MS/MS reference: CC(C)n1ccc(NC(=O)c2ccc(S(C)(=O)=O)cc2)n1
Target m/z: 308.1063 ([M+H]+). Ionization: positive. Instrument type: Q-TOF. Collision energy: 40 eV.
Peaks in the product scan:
strong (>30%): 183.012 [C8H7O3S+] 248.049 [C11H10N3O2S+]
medium (5-30%): 121.029 169.064 185.059 266.061 [C11H12N3O3S+]
weak (<5%): 157.064 187.074 290.097 [C14H16N3O2S+]
